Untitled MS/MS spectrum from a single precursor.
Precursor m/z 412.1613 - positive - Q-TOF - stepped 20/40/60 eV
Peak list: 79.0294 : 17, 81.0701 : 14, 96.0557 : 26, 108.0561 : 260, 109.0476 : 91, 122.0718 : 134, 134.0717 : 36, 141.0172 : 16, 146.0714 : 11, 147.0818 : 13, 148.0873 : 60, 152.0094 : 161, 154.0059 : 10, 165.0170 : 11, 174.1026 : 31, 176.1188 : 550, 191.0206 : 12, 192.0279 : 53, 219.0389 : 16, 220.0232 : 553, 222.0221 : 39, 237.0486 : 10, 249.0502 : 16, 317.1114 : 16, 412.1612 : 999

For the [M+H]+ case the neutral comes to 412.1613 - 1.0073 = 411.1540 Da.
140 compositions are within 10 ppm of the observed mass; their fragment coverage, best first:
C18H23F2N5O2S -0.1 ppm, 100%
C19H27FN3O2PS -1.3 ppm, 100%
C21H22FN5OS +2.7 ppm, 100%
Fragments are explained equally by C21H22FN5OS and C18H23F2N5O2S; identified formula C21H22FN5OS (+2.7 ppm, RDBE 13).
Major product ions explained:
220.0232 C11H7FNOS+, loss of C10H16N4
192.0279 C10H7FNS+, loss of C11H16N4O
176.1188 C10H14N3+, loss of C11H9FN2OS
148.0873 C8H10N3+, loss of C13H13FN2OS
134.0717 C7H8N3+, loss of C14H15FN2OS
122.0718 C6H8N3+, loss of C15H15FN2OS
108.0561 C5H6N3+, loss of C16H17FN2OS
Fragment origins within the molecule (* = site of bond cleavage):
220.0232 *C(=O)c1csc(Cc2ccccc2F)n1
192.0279 *c1csc(Cc2ccccc2F)n1
176.1188 *CC1CCN(c2ncccn2)CC1
148.0873 *CCN(CC*)c1ncccn1
Our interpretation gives 2-[(2-fluorophenyl)methyl]-N-{[1-(pyrimidin-2-yl)piperidin-4-yl]methyl}-1,3-thiazole-4-carboxamide (C21H22FN5OS): O=C(NCC1CCN(c2ncccn2)CC1)c1csc(Cc2ccccc2F)n1
